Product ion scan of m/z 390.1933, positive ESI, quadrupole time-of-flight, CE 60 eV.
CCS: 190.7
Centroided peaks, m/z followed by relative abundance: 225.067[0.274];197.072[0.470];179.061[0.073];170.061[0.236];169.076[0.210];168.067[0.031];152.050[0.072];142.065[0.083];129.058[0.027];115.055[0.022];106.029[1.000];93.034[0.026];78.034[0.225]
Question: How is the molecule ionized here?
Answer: [M+H]+
Question: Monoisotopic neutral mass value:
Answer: 389.1852
Question: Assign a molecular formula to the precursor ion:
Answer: C22H24N5O2+
Question: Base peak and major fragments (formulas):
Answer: 225.067 C13H9N2O2+, 197.072 C12H9N2O+, 106.029 C6H4NO+
Question: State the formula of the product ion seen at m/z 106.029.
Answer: C6H4NO+
Question: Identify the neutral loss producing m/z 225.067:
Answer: C9H15N3
Question: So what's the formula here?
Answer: C22H23N5O2
Question: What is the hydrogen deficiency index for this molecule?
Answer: 14
Question: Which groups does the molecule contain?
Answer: amide, benzene ring, pyridine, pyrrolidine, pyrazole
Question: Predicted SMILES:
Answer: Cc1n[nH]c(C)c1C1CCCN1C(=O)c1cccc(NC(=O)c2cccnc2)c1
